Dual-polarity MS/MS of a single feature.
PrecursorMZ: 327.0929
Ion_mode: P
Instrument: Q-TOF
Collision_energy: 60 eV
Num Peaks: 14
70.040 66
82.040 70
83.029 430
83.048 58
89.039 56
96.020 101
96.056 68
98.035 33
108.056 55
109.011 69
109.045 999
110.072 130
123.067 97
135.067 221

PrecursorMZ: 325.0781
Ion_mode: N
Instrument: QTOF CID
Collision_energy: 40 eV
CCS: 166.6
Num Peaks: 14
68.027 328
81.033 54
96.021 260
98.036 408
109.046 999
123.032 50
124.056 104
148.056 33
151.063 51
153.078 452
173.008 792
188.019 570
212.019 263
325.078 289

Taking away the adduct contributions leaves 326.0856 from 327.0929 as [M+H]+; 326.0854 from 325.0781 as [M-H]-.
Question: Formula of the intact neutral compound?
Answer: C13H15FN4O3S
Question: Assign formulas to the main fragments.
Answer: from the [M+H]+ precursor, 135.067 C6H7N4+; 110.072 C5H8N3+; 109.045 C7H6F+; 96.020 C3H2N3O+; 82.040 C3H4N3+
Question: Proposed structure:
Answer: O1CCC(NS(=O)(=O)c2cc(F)ccc2C)C1c1ncn[nH]1
